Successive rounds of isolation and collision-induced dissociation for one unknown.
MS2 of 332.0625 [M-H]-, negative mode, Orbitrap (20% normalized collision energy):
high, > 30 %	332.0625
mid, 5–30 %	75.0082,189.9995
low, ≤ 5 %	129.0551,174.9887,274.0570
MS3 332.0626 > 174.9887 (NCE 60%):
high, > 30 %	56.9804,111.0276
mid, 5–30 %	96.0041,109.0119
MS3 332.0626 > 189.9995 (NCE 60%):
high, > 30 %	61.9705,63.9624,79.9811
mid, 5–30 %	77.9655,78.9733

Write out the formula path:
C13H18NO5S2- -(C7H11NO3)-> C6H7O2S2-
C13H18NO5S2- -(C7H10O3)-> C6H8NO2S2-
- Which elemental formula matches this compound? C13H19NO5S2
- Putative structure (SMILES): Cc1cc(S(=O)(=O)N2CCC(OCC(=O)O)CC2)c(C)s1
